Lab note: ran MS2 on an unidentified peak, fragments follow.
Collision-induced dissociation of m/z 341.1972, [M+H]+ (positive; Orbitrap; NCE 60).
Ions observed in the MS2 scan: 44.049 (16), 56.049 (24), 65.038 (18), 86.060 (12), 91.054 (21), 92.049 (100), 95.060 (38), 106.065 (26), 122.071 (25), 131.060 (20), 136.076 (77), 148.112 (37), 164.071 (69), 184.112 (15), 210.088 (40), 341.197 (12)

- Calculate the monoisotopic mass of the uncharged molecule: 340.1899
- Write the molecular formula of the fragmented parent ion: C19H25N4O2+
- Lost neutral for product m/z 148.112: C9H11N3O2
- Key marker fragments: 91.054 = benzyl/tropylium
- Which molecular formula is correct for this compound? C19H24N4O2
- Rings/DBs: 10
- SMILES: CCCCc1ccc(NC(=O)c2ccc(N3CCOCC3)nn2)cc1
